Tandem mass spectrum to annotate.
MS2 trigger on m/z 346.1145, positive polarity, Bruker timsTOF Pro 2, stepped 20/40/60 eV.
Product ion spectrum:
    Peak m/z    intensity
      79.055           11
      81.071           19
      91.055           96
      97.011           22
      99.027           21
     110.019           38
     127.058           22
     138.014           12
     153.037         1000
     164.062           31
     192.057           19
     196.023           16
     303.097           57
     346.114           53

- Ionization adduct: [M+H]+
- What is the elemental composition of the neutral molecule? C16H16FN5OS
- What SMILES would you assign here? CCc1cc(C(=O)Nc2cc(-n3nnnc3C)ccc2F)sc1C
